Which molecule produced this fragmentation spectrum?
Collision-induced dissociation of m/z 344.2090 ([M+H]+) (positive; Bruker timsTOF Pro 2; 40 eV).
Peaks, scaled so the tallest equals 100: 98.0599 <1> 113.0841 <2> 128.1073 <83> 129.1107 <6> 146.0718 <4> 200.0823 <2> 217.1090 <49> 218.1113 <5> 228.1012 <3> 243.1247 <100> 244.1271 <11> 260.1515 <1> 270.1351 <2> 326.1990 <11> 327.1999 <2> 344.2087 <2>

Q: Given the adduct [M+H]+, what is the neutral mass? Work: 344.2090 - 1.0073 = 343.2017 Da.
10 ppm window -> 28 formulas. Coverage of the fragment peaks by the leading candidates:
C18H25N5O2 +2.6 ppm, 92%
C18H33NOS2 +4.0 ppm, 90%
C10H29N7O4S +4.5 ppm, 90%
Coverage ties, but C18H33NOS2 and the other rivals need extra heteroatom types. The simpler C18H25N5O2 is right (+2.6 ppm; RDBE 9).
What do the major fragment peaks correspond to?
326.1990 C18H24N5O+, loss of water (H2O)
243.1247 C13H15N4O+, loss of C5H11NO
217.1090 C11H13N4O+, loss of C7H13NO
146.0718 C8H8N3+, loss of C10H18N2O2
128.1073 C7H14NO+, loss of C11H12N4O
These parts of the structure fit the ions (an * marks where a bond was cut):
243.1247 *CCNc1ccc(-c2nc(CC)cc(=O)[nH]2)cn1
217.1090 *Nc1ccc(-c2nc(CC)cc(=O)[nH]2)cn1
128.1073 *CCNC(=O)C(C)(C)C
Identified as CCc1cc(=O)[nH]c(-c2ccc(NCCNC(=O)C(C)(C)C)nc2)n1 (molecular formula C18H25N5O2).
